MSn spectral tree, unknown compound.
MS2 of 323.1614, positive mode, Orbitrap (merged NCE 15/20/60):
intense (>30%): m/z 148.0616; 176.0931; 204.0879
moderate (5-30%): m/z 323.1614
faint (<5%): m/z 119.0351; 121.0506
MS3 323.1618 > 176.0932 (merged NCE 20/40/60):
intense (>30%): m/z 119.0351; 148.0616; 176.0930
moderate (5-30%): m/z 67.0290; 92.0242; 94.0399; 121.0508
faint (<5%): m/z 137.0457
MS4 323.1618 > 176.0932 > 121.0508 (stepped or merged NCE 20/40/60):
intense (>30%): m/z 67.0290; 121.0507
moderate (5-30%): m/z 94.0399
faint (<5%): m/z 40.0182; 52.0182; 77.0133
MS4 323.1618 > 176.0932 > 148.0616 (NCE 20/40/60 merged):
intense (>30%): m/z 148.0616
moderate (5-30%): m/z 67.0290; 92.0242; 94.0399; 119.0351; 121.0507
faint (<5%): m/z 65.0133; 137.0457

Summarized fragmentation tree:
C17H19N6O+ -(C9H9NO)-> C8H10N5+ -(C3H5N)-> C5H5N4+
C17H19N6O+ -(C9H9NO)-> C8H10N5+ -(C2H4)-> C6H6N5+
{"adduct": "[M+H]+", "formula": "C17H18N6O", "smiles": "CCn1cnc2c(NCC(=O)N3CCc4ccccc43)ncnc21"}
